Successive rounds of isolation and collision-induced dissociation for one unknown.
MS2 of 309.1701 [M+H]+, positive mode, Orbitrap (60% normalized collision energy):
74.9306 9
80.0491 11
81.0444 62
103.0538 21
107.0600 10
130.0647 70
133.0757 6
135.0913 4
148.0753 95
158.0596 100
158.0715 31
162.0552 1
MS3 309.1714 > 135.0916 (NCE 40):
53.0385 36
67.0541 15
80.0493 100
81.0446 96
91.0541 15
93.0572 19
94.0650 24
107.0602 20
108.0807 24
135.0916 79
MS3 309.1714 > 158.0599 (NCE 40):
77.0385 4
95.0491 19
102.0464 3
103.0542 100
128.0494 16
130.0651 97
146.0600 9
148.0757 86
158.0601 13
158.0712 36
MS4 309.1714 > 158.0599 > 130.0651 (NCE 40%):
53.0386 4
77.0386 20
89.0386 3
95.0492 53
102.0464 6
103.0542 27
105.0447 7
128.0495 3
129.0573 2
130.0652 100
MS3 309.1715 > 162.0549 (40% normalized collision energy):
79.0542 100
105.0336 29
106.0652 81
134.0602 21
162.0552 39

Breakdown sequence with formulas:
C18H21N4O+ -(C10H10N2O)-> C8H11N2+
C18H21N4O+ -(C8H13N3)-> C10H8NO+ -(CO)-> C9H8N+
- Composition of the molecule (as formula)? C18H20N4O
- Suggested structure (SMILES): n1(C)ccc2c(C(=O)N3CCCC(c4cn[nH]c4)C3)cccc21
